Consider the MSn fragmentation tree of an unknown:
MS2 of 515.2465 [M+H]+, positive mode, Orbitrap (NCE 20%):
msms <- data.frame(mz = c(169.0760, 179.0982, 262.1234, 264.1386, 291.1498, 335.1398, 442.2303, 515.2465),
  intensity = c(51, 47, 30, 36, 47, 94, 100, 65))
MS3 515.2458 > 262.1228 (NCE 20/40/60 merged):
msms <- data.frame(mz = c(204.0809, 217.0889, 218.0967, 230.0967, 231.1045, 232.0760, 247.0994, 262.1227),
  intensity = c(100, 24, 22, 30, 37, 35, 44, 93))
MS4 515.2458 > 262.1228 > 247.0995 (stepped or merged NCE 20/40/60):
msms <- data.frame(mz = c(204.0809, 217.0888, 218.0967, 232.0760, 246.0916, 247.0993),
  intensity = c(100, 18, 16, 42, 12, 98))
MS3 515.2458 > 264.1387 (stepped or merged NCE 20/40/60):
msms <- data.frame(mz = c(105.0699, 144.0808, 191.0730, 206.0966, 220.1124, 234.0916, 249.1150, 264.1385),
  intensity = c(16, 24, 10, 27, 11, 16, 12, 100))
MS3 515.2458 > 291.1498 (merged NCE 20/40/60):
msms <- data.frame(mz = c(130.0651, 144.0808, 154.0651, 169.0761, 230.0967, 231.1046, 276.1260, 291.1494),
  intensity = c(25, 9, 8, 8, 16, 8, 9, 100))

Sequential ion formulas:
C30H32FN4O3+ -(C12H16FN3O2)-> C18H16NO+ -(CH3)-> C17H13NO+
C30H32FN4O3+ -(C12H14FN3O2)-> C18H18NO+
Give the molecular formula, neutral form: C30H31FN4O3. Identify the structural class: Harmala alkaloids. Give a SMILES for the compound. OC(=O)C1Cc2c([nH]c3ccccc23)C(c2ccc(OC)c(CN3CCN(c4ccccc4F)CC3)c2)N1. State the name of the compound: trans-Ned 19.
